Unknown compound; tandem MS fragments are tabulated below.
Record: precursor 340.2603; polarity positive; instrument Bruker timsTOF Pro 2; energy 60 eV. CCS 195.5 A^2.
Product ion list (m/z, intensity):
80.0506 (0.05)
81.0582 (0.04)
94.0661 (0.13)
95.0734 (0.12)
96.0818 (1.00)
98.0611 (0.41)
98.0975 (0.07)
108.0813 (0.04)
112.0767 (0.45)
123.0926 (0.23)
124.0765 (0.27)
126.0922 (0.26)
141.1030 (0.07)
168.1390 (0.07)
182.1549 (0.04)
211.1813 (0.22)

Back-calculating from [M+H]+, 340.2603 - 1.0073 yields a neutral mass of 339.2530 Da.
Searched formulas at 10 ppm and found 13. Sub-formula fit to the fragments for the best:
C18H33N3O3 +2.5 ppm, 100%
C16H30FN7 -4.9 ppm, 55%
C12H34N7O2P +5.5 ppm, 13%
C11H30FN9O2 +7.0 ppm, 15%
C23H33NO -9.4 ppm, 85%
Fragment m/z 123.0926 (C7H11N2+) is derivable from C18H33N3O3 only; C23H33NO lacks the atoms for it.
Fragment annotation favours C18H33N3O3, with a +2.5 ppm error and RDBE of 4.
Product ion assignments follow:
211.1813 C12H23N2O+, loss of C6H11NO2
126.0922 C7H12NO+, loss of C11H22N2O2
124.0765 C7H10NO+, loss of C11H24N2O2
123.0926 C7H11N2+, loss of C11H23NO3
112.0767 C6H10NO+, loss of C12H24N2O2
98.0611 C5H8NO+, loss of C13H26N2O2
96.0818 C6H10N+, loss of C12H24N2O3
What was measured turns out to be C(C)(C)C(C)NC(=O)C1CCN(CC(=O)NC2CCOCC2)CC1, i.e. C18H33N3O3.
